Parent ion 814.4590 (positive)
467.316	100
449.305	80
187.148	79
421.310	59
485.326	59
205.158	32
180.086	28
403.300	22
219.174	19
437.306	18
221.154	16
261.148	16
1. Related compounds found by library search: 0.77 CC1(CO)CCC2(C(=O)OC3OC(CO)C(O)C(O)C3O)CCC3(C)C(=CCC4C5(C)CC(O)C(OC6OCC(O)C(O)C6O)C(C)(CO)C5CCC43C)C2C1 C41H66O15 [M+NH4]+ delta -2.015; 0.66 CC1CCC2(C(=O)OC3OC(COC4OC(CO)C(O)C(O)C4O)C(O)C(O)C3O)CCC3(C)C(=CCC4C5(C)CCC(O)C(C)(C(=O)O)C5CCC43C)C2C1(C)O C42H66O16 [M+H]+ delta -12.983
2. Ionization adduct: [M+NH4]+
3. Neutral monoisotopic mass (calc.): 796.4245
4. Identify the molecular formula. C41H64O15
5. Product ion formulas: 485.326 C30H45O5+, 467.316 C30H43O4+, 449.305 C30H41O3+, 421.310 C29H41O2+, 187.148 C14H19+
6. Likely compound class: Terpene glycosides
7. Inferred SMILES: O1C(CO)C(O)C(O)C(O)C1OC(=O)C12CCC(C)(C=O)CC1C1=CCC3C4(C)CC(O)C(OC5OCC(O)C(O)C5O)C(C)(CO)C4CCC3(C)C1(C)CC2
8. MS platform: Orbitrap ID-X
9. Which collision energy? 20% (normalized)
